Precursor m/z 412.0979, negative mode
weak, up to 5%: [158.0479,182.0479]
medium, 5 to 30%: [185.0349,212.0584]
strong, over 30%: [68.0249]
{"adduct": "[M+Cl]-", "candidate_formulas": "C20H16FN5O2 (-0.8 ppm), C21H20N3O2P (-2.2 ppm), C14H21ClF5N3O (-2.2 ppm), C15H16F5N5O (+2.6 ppm); 51 CHNOPSFCl formulas within 5 ppm", "formula": "C20H16FN5O2", "fragments": "185.0349 C10H5N2O2-; 68.0249 C2H2N3-", "smiles": "O=C(CCn1ccnn1)Nc1ccc(Oc2ccc(F)cc2)c2ccncc12", "instrument": "Orbitrap ID-X", "collision_energy": "NCE 60"}
